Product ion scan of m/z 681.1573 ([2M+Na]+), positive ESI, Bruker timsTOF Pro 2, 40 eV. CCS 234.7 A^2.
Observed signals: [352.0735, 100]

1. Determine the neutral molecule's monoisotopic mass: 329.0834
2. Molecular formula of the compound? C16H15N3O3S
3. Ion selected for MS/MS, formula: C32H30N6NaO6S2+
